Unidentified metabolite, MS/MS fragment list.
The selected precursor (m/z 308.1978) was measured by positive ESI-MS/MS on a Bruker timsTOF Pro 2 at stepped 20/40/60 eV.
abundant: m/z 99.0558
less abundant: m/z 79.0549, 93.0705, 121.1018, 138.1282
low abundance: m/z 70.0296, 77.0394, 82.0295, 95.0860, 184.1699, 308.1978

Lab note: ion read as [M+H]+, so M = 308.1978 - 1.0073 = 307.1905 Da.
Tolerance 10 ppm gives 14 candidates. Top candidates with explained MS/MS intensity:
C9H25N9OS +0.8 ppm, 96%
C16H25N3O3 +3.0 ppm, 100%
C10H26N7O2P +6.4 ppm, 96%
C9H22FN9O2 +8.1 ppm, 96%
C16H25N3O3 accounts for the largest share of fragment intensity and is selected (+3.0 ppm, RDBE 6).
Here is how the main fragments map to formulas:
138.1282 C9H16N+, loss of C7H10N2O3
121.1018 C9H13+, loss of C7H13N3O3
99.0558 C4H7N2O+, loss of C12H19NO2
93.0705 C7H9+, loss of C9H17N3O3
82.0295 C4H4NO+, loss of C12H22N2O2
79.0549 C6H7+, loss of C10H19N3O3
77.0394 C6H5+, loss of C10H21N3O3
Give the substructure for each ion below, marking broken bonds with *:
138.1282 *NC1CC(*)C12CCCCC2
121.1018 *C1CC(*)C12CCCCC2
99.0558 *NCc1ccon1
82.0295 *Cc1ccon1
Taken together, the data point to 3-{3-ethoxyspiro[3.5]nonan-1-yl}-1-[(1,2-oxazol-3-yl)methyl]urea (C16H25N3O3; CCOC1CC(NC(=O)NCc2ccon2)C12CCCCC2).
